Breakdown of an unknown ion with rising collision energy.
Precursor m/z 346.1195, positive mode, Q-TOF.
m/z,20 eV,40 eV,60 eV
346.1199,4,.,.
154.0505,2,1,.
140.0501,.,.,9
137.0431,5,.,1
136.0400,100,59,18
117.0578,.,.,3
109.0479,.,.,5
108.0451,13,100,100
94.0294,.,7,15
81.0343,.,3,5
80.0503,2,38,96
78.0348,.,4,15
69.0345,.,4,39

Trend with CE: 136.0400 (C7H6NO2+) dominant early, 108.0451 (C6H6NO+) dominant late.
adduct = [M+H]+
fragments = 136.0400 C7H6NO2+; 108.0451 C6H6NO+; 94.0294 C5H4NO+; 80.0503 C5H6N+; 78.0348 C5H4N+
formula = C20H15N3O3
smiles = N#Cc1ccc(Oc2cccc(NC(=O)c3ncoc3C3CC3)c2)cc1
